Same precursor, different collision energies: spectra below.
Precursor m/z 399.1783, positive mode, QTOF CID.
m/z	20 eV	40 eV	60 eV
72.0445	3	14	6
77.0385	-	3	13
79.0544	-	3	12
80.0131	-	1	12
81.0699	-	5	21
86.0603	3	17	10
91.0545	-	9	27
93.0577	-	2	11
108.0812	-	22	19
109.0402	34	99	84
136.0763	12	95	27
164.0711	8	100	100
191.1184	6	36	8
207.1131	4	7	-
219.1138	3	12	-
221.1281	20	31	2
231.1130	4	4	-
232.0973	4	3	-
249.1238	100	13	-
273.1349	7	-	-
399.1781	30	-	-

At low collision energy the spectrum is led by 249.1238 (C13H17N2O3+); at high energy, 164.0711 (C9H10NO2+) takes over.
ADDUCT: [M+H]+
FRAGMENTS: 249.1238 C13H17N2O3+; 221.1281 C12H17N2O2+; 219.1138 C12H15N2O2+; 191.1184 C11H15N2O+; 164.0711 C9H10NO2+; 136.0763 C8H10NO+; 109.0402 C5H5N2O+; 108.0812 C7H10N+
FORMULA: C19H22N6O4
SMILES: Cn1cc(-c2nc(C3COCCN3C(=O)c3noc4c3CCCCC4)no2)cn1
